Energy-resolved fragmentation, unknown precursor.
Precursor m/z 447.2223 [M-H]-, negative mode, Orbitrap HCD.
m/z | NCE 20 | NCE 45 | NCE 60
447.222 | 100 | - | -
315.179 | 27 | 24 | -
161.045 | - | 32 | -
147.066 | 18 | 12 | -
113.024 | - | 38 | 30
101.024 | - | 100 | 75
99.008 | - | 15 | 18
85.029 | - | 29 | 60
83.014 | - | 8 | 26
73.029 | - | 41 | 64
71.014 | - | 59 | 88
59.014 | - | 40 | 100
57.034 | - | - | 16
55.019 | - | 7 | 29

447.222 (C21H35O10-) is most intense at low collision energy but is overtaken by 59.014 (C2H3O2-) at high collision energy.
1. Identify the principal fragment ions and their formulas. 315.179 C16H27O6-; 161.045 C6H9O5-; 147.066 C6H11O4-; 113.024 C5H5O3-; 101.024 C4H5O3-; 99.008 C4H3O3-; 85.029 C4H5O2-; 83.014 C4H3O2-
2. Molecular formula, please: C21H36O10
3. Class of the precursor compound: Prenol lipids / Terpene glycosides
4. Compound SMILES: C1(O)C(OCC2CCC3CC2C3(C)C)OC(COC2OCC(O)(CO)C2O)C(O)C1O
